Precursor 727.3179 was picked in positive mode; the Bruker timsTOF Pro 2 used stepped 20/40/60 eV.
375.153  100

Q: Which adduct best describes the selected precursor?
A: [2M+Na]+
Q: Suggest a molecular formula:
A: C18H20N6O2
Q: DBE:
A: 12
